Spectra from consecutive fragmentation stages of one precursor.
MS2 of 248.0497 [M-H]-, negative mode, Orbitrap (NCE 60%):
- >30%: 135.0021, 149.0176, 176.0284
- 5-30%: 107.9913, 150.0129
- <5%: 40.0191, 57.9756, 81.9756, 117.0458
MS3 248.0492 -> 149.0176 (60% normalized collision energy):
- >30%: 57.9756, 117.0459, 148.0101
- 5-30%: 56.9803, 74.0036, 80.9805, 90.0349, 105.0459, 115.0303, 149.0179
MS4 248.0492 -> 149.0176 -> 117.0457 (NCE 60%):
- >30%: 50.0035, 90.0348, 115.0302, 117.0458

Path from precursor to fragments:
C11H10N3O2S- -(C4H5NO2)-> C7H5N2S- -(S)-> C7H5N2-
Formula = C11H11N3O2S
Smiles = O=C(O)C1CCCN1c1ncnc2sccc12
